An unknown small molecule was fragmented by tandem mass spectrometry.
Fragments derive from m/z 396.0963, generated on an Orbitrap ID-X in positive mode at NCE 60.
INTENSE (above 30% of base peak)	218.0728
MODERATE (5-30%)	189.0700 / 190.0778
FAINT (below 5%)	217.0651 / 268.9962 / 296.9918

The [M+H]+ assignment implies a neutral mass of 396.0963 - 1.0073 = 395.0890 Da.
Elemental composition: C22H22BrNO, +1.4 ppm, RDBE 12.
Product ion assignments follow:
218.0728 C16H10O+, loss of C6H13BrN
217.0651 C16H9O+, loss of C6H14BrN
190.0778 C15H10+, loss of C7H13BrNO
189.0700 C15H9+, loss of C7H14BrNO
Portions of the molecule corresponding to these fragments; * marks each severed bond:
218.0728 *c1ccc2c(c1)C(*)C(=Cc1ccccc1)C2=O
217.0651 *c1ccc2c(c1)C(*)C(=Cc1ccccc1)C2=O
Compound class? Benzenoids > Indanes > Indanones
So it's O=C1C(=Cc2ccccc2)C(NC2CCCCC2)c2cc(Br)ccc21, which fits C22H22BrNO.
A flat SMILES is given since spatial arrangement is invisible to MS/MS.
